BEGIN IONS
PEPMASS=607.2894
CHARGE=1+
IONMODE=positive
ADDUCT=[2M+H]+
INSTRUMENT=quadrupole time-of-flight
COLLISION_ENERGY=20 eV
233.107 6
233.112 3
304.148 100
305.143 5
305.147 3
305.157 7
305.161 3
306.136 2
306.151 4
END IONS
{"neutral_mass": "303.1405", "formula": "C16H21N3OS", "fragments": "304.148 C16H22N3OS+", "smiles": "CCNC(=O)c1ccc(NCc2csc(CC)n2)c(C)c1", "name": "N-ethyl-4-{[(2-ethyl-1,3-thiazol-4-yl)methyl]amino}-3-methylbenzamide"}
